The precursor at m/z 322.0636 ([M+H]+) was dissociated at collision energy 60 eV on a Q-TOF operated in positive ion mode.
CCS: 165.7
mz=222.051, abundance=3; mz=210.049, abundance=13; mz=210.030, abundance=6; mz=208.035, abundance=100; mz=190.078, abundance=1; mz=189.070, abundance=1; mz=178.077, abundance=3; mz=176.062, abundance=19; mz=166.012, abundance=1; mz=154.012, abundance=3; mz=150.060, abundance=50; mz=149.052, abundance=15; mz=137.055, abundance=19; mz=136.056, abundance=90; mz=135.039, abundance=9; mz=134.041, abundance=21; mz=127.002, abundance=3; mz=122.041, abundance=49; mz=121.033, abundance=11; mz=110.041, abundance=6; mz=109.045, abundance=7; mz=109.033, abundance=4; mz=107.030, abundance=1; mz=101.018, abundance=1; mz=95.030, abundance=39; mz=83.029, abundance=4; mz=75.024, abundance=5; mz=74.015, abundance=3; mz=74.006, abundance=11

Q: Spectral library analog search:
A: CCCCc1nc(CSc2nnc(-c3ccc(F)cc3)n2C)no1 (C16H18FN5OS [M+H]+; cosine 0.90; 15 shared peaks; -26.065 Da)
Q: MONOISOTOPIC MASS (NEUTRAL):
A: 321.0559
Q: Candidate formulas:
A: C12H11F4N3OS (+1.3 ppm), C17H11N3O2S (-2.7 ppm), C12H14F2NO5P (-4.5 ppm), C10H16N3O5PS (+4.7 ppm), C8H18F2N3O2PS2 (+5.3 ppm); 80 CHNOPSFCl formulas within 10 ppm
Q: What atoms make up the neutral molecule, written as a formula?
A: C12H11F4N3OS
Q: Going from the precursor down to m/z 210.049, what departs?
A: C3H3F3O
Q: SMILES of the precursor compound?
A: Cn1c(SCC(O)C(F)(F)F)nnc1-c1ccc(F)cc1
